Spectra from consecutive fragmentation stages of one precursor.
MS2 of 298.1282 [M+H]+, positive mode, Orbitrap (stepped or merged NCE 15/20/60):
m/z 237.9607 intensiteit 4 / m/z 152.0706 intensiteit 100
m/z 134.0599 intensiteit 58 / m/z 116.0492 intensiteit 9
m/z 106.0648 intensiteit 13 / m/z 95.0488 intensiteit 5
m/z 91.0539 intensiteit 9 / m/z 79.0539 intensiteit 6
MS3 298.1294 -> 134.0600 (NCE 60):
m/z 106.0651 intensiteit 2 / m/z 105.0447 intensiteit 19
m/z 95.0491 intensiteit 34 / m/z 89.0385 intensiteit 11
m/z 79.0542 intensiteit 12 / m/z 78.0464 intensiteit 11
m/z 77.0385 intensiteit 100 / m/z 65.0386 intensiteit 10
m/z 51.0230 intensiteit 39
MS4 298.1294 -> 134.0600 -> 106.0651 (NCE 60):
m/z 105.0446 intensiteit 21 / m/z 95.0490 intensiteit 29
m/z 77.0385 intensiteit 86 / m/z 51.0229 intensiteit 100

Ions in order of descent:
C14H20NO6+ -(C6H12O5)-> C8H8NO+ -(CO)-> C7H8N+
FORMULA: C14H19NO6
CLASS: Organic oxygen compounds > Organooxygen compounds > Carbohydrates and carbohydrate conjugates
SMILES: CNc1ccccc1C(=O)OC1OC(C)C(O)C(O)C1O
